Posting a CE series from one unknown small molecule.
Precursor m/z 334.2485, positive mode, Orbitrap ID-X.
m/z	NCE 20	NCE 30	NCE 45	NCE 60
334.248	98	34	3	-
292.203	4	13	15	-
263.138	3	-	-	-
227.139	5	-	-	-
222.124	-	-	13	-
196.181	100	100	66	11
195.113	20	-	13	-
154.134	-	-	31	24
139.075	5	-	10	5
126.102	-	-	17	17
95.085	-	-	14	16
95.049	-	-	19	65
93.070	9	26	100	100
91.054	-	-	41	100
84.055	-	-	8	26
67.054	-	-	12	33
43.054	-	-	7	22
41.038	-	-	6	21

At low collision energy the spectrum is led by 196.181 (C11H22N3+); at high energy, 91.054 (C7H7+) takes over.
- Which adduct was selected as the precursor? [M+H]+
- Which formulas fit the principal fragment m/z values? 292.203 C16H26N3O2+; 222.124 C11H16N3O2+; 196.181 C11H22N3+; 154.134 C8H16N3+; 139.075 C8H11O2+; 126.102 C6H12N3+; 95.085 C7H11+; 95.049 C6H7O+
- What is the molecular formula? C19H31N3O2
- Top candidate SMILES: CC(C)CCn1ncc(NC(=O)C2CC23CCOCC3)c1C(C)C
